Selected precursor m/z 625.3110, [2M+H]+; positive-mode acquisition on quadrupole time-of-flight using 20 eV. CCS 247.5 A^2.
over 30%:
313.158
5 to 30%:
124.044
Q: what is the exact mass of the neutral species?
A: 312.1508
Q: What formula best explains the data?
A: C15H24N2O3S
Q: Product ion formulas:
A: 124.044 C3H10NO2S+
Q: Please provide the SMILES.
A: CC(C)CC(NC(=O)NCCS(C)(=O)=O)c1ccccc1
